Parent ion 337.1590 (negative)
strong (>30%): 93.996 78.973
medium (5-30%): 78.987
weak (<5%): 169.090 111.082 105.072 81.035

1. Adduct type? [M-H]-
2. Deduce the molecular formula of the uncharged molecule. C17H26N2O3S
3. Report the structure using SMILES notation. Cc1cccc(C2(CNC(=O)CCNS(C)(=O)=O)CCCC2)c1
4. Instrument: Bruker timsTOF Pro 2
5. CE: 60 eV
6. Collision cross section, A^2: 190.5
